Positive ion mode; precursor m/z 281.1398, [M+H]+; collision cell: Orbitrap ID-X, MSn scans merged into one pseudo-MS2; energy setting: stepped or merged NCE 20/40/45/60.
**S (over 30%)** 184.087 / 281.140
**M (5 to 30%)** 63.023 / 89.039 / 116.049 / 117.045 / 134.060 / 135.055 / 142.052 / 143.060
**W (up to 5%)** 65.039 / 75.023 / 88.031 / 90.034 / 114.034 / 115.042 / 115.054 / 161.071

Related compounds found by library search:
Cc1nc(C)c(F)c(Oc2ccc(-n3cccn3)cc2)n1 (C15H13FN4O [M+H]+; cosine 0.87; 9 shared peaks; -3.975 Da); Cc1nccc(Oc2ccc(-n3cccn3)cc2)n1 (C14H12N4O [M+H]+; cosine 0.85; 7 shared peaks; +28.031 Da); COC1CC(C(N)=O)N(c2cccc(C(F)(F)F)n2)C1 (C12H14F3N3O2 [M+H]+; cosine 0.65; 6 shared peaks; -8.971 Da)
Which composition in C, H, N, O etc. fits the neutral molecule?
C16H16N4O
Translate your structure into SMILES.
CCc1cc(Oc2ccc(-n3cccn3)cc2)nc(C)n1
